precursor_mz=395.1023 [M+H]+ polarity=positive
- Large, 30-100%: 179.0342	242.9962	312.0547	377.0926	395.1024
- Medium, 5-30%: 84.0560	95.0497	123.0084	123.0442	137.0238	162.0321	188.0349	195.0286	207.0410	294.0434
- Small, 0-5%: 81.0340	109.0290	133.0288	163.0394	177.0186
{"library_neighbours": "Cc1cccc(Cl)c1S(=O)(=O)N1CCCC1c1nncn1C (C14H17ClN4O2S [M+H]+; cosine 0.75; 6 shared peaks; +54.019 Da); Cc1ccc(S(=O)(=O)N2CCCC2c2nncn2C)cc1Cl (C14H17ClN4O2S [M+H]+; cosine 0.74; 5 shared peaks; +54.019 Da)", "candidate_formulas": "C16H18N4O6S (+0.8 ppm), C16H16ClFN6O3 (-1.6 ppm), C14H15FN8O3S (-5.5 ppm); 190 CHNOPSFCl formulas within 10 ppm", "formula": "C16H18N4O6S", "neutral_losses": "H2O (water) to 377.0926", "smiles": "Cn1cnnc1C1CCCN1S(=O)(=O)c1cc2c(c(C(=O)O)c1)OCCO2", "name": "7-{[2-(4-methyl-4H-1,2,4-triazol-3-yl)pyrrolidin-1-yl]sulfonyl}-2,3-dihydro-1,4-benzodioxine-5-carboxylic acid", "instrument": "Bruker timsTOF Pro 2", "collision_energy": "stepped 20/40/60 eV", "ccs": "183.4"}
